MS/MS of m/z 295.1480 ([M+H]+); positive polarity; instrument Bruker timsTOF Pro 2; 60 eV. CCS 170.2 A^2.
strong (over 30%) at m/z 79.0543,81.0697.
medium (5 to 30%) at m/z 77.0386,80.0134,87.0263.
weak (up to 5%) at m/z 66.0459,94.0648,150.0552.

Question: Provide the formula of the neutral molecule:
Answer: C15H22N2O2S
Question: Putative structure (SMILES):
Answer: CSC1CCCCC1NC(=O)c1onc2c1CCCC2
